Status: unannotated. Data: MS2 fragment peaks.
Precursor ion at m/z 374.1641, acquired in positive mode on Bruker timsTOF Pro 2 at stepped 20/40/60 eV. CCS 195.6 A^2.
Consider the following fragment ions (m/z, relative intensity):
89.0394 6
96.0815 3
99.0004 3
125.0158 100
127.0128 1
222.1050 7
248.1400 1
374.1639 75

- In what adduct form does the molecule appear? [M+H]+
- Which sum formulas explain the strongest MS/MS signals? 222.1050 C13H17ClN+; 125.0158 C7H6Cl+; 96.0815 C6H10N+; 89.0394 C7H5+
- What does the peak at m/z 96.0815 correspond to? C6H10N+
- What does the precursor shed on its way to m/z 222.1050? C7H8N2O2
- Elemental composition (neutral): C20H24ClN3O2
- In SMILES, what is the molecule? O=C(NCC1CCN(Cc2ccccc2Cl)CC1)c1cc(C2CC2)no1
- Name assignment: N-({1-[(2-chlorophenyl)methyl]piperidin-4-yl}methyl)-3-cyclopropyl-1,2-oxazole-5-carboxamide
